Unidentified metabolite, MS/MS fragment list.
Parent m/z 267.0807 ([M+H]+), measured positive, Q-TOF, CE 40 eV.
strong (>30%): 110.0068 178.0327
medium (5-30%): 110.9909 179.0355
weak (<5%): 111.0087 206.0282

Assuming [M+H]+, what neutral mass results? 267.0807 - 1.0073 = 266.0734 Da.
Of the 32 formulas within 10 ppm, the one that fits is C12H14N2O3S (+3.4 ppm, RDBE 7).
With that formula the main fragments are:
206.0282 C10H8NO2S+, loss of C2H7NO
178.0327 C9H8NOS+, loss of C3H7NO2
Assigned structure c1ccc(-c2nc(CC(=O)NCCO)c(C)o2)s1; molecular formula C12H14N2O3S.
